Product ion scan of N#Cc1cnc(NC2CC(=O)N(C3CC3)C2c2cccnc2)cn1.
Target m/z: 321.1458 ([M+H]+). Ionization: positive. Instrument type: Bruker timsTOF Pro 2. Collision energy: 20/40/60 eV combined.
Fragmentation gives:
(321.1462, 100) [C17H17N6O+],
(201.1028, 99) [C12H13N2O+],
(173.1078, 57) [C11H13N2+],
(118.0644, 48) [C8H8N+],
(222.0780, 32) [C12H8N5+],
(117.0576, 29) [C8H7N+],
(145.0767, 26) [C9H9N2+]
Collision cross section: 187.2
